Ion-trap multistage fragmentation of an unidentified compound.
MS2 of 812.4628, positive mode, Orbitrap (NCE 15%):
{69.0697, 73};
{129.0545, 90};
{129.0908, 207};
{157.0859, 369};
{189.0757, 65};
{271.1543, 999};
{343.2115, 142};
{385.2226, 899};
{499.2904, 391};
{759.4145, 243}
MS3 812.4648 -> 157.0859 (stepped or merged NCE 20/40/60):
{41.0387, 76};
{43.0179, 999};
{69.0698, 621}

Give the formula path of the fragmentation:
C38H70NO17+ -(C30H57NO14)-> C8H13O3+
ADDUCT: [M+NH4]+
FORMULA: C38H66O17
SMILES: CCC(C)C(OC(C)=O)C(=O)OC(C(=O)OC(C(=O)OC(C(=O)OC(C(=O)OCC(O)C(O)C(O)C(O)CO)C(C)CC)C(C)CC)C(C)CC)C(C)CC
